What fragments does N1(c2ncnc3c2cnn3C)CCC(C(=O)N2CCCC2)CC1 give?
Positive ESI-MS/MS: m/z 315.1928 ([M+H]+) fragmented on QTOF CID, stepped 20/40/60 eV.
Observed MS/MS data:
315.195 : 1000 C16H23N6O+, 244.120 : 196 C12H14N5O+, 216.125 : 250 C11H14N5+, 214.110 : 23 C11H12N5+, 188.094 : 94 C9H10N5+, 166.123 : 35 C10H16NO+, 162.078 : 344 C7H8N5+, 133.052 : 59 C6H5N4+
